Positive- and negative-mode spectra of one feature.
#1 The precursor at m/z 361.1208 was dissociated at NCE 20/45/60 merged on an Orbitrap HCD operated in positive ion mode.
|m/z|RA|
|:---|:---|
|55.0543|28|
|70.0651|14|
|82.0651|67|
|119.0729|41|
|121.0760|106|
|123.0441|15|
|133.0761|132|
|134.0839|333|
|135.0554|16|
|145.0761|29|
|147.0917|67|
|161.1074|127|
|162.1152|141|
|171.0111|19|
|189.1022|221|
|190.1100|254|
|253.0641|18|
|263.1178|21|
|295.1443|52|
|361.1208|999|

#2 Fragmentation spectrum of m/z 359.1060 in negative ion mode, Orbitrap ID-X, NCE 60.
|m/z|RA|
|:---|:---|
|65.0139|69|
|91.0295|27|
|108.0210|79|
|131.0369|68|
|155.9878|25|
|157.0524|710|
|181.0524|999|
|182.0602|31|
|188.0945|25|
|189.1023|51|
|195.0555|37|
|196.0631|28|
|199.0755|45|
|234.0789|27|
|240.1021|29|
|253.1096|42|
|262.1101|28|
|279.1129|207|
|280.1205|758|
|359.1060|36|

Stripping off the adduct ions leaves 360.1135 from 361.1208 as [M+H]+, 360.1133 from 359.1060 as [M-H]-.
{"formula": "C18H20N2O4S", "fragments": "from the [M-H]- precursor, 189.1023 C11H13N2O-, 157.0524 C10H7NO-, 131.0369 C8H5NO-", "smiles": "COc1ccc(S(=O)(=O)Nc2cccc(N3CCCCC3=O)c2)cc1"}
